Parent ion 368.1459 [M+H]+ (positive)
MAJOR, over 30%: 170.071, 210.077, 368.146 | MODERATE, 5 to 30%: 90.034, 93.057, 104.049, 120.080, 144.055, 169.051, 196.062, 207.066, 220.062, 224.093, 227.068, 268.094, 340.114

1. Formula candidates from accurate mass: C17H25N3O2S2 (-0.5 ppm), C17H17N7O3 (-1.8 ppm), C17H19F6NO (+4.2 ppm), C10H22N7O6P (+4.6 ppm); 44 CHNOPSFCl formulas within 5 ppm
2. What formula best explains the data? C17H17N7O3
3. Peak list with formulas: 340.114 C15H14N7O3+, 268.094 C12H10N7O+, 120.080 C8H10N+, 104.049 C7H6N+, 93.057 C6H7N+
4. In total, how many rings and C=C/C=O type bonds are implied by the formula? 13
5. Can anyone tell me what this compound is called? Furazano[3,4-b]1,2,4-triazolo[4,3-d]pyrazine, 5-ethoxycarbonylmethyl-8-ethyl(phenyl)amino-
6. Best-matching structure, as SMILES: CCOC(=O)Cc1nnc2c(N(CC)c3ccccc3)nc3nonc3n12
7. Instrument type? Orbitrap ID-X, MSn scans merged into one pseudo-MS2
8. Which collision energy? stepped or merged NCE 20/40/45/60
